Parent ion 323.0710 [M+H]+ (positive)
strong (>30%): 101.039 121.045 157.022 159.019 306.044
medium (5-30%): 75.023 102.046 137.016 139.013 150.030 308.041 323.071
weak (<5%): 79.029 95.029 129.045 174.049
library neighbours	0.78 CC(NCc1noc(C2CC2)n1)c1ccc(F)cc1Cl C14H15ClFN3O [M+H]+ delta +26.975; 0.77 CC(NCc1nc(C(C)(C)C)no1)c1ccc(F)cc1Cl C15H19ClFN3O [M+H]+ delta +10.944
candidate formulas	C14H12ClFN4O2 (+1.4 ppm), C7H20ClN4O4PS (+1.8 ppm), C7H17ClFN4O5P (+8.7 ppm), C11H16ClFN4O2S (-9.1 ppm); 96 CHNOPSFCl formulas within 10 ppm
formula	C14H12ClFN4O2
precursor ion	C14H13ClFN4O2+
fragments	306.044 C14H10ClFN3O2+; 157.022 C8H7ClF+; 137.016 C8H6Cl+; 121.045 C8H6F+; 101.039 C8H5+
groups	amide; benzene ring; aryl fluoride; aryl chloride
smiles	NC(=O)c1nccnc1C(=O)NCCc1ccc(F)cc1Cl
instrument	Bruker timsTOF Pro 2
collision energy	20/40/60 eV combined
ccs	164.5
